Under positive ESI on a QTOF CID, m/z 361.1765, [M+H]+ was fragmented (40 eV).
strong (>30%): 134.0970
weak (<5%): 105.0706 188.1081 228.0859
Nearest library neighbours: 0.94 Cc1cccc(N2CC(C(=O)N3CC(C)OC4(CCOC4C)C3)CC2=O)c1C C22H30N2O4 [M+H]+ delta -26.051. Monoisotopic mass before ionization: 360.1685. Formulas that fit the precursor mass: C14H27F3N2O3S (-0.6 ppm), C16H25FN2O6 (-1.2 ppm), C19H24N2O5 (+1.9 ppm), C15H28F3O4P (+4.1 ppm), C19H24F4O2 (-5.6 ppm); 68 CHNOPSFCl formulas within 10 ppm. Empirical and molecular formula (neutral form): C19H24N2O5. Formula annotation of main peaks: 134.0970 C9H12N+, 105.0706 C8H9+. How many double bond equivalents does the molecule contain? 9. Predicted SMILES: C(=O)(O)CC1CN(C(=O)C2CC(=O)N(c3cccc(C)c3C)C2)CCO1.
